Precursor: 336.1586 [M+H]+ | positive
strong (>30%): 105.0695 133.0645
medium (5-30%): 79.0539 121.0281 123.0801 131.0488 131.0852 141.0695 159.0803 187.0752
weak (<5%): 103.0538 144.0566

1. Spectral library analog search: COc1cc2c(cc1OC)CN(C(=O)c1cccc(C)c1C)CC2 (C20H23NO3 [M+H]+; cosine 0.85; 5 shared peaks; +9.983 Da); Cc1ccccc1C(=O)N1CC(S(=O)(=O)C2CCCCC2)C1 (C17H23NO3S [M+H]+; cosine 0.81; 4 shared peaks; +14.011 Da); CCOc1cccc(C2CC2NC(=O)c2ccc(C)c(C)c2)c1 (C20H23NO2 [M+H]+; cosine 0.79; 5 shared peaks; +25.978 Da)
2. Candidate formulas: C13H22F5NO3 (-2.0 ppm), C21H21NO3 (-2.4 ppm), C14H26FN3OS2 (+3.6 ppm), C19H20F3NO (+4.8 ppm); 23 CHNOPSFCl formulas within 5 ppm
3. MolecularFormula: C21H21NO3
4. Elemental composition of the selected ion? C21H22NO3+
5. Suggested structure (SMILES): O1c2ccccc2C(=O)CC12CCN(C(=O)c1cc(C)ccc1C)C2
6. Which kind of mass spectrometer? Orbitrap ID-X
7. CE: NCE 60%
